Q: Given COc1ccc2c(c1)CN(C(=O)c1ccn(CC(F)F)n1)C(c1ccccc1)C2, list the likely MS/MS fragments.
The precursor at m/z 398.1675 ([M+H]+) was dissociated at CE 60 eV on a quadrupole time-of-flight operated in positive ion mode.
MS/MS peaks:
91.055 30
115.055 100
121.066 24
130.042 11
145.066 40
159.037 68
165.071 40
179.087 11
191.086 30
192.094 29
207.081 20
208.089 36
